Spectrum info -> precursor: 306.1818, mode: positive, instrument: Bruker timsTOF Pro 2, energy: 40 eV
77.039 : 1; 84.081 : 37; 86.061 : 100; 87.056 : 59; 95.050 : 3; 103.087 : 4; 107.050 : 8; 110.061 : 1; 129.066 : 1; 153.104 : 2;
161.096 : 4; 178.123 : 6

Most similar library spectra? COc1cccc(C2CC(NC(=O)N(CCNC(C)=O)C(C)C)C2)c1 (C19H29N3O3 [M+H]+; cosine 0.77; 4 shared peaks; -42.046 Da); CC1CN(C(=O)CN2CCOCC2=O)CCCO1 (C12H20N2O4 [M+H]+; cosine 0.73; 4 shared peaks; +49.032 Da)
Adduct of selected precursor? [M+H]+
What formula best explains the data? C16H23N3O3
Assign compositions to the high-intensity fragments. 87.056 C3H7N2O+; 86.061 C4H8NO+; 84.081 C5H10N+
IHD? 7
What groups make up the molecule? amide; urea; benzene ring
Which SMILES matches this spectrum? C(=O)(NCCNC(C)=O)NC1CCCC1Oc1ccccc1
